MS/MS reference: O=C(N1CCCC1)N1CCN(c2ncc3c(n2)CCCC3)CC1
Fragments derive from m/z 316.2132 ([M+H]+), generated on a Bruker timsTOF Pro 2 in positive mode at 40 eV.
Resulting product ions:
pic 98.0608 / 74 <C5H8NO+>, pic 133.0769 / 3 <C8H9N2+>, pic 150.1031 / 3 <C8H12N3+>, pic 174.1031 / 4 <C10H12N3+>, pic 176.1190 / 31 <C10H14N3+>, pic 200.1181 / 2 <C12H14N3+>, pic 202.0971 / 2 <C11H12N3O+>, pic 202.1344 / 27 <C12H16N3+>, pic 203.1299 / 37 <C11H15N4+>, pic 217.1457 / 3 <C12H17N4+>, pic 245.1401 / 100 <C13H17N4O+>
Ion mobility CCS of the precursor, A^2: 172.1
